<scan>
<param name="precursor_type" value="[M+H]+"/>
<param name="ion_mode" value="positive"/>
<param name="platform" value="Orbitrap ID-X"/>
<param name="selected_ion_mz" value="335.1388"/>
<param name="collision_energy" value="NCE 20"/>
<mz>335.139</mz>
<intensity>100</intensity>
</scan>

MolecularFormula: C20H18N2O3.
